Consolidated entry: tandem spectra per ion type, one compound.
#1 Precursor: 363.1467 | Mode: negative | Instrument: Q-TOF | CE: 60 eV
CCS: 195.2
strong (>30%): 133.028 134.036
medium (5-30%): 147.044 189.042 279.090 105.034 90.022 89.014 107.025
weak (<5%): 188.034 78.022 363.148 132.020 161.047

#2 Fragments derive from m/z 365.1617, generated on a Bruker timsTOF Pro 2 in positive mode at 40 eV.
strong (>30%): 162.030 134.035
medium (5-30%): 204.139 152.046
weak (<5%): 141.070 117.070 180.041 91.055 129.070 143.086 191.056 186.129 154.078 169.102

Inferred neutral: 364.1540 from 363.1467 as [M-H]-, 364.1544 from 365.1617 as [M+H]+
FORMULA	C20H20N4O3
FRAGMENTS	from the [M+H]+ precursor, 204.139 C13H18NO+, 162.030 C7H4N3O2+, 141.070 C11H9+, 134.035 C6H4N3O+, 117.070 C9H9+
SMILES	O=C(c1ccc2[nH]c(=O)[nH]c2n1)N1CC(c2ccccc2)C2COCCC21
